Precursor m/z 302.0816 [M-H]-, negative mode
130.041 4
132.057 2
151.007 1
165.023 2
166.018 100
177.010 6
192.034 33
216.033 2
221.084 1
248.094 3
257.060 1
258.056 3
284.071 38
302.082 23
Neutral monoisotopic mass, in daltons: 303.0887
Which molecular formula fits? C14H14ClN5O
Peak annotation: 284.071 C14H11ClN5-; 192.034 C9H7ClN3-; 166.018 C7H5ClN3-
Identify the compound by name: 5-chloro-6-{[(1S,2R,3R)-3-hydroxy-2-(1H-pyrazol-1-yl)cyclobutyl]amino}-2-methylpyridine-3-carbonitrile
What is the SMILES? Cc1nc(NC2CC(O)C2n2cccn2)c(Cl)cc1C#N
Which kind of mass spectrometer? Bruker timsTOF Pro 2
Collision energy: 20 eV
CCS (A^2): 167.7
